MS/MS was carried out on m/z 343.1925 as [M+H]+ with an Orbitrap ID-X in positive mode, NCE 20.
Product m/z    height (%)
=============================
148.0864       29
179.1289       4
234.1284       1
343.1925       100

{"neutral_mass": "342.1856", "formula": "C19H23FN4O", "rdbe": "10", "smiles": "Cc1ccc(N2CC(N(C)C(=O)CCc3ccc(F)c(C)c3)C2)nn1", "name": "3-(4-fluoro-3-methylphenyl)-N-methyl-N-[1-(6-methylpyridazin-3-yl)azetidin-3-yl]propanamide"}
